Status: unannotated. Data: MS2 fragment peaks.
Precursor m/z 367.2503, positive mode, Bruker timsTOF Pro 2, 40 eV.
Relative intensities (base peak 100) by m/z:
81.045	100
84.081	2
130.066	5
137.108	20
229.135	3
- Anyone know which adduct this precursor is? [M+H]+
- Precursor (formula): C22H31N4O+
- Product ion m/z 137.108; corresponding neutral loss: C14H18N2O
- Give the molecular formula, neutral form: C22H30N4O
- Degree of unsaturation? 10
- Any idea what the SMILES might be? CC(C)(C)n1cc(CN2Cc3ccccc3CC2C(=O)N2CCCC2)cn1
- Molecule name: 2-[(1-tert-butyl-1H-pyrazol-4-yl)methyl]-3-(pyrrolidine-1-carbonyl)-1,2,3,4-tetrahydroisoquinoline
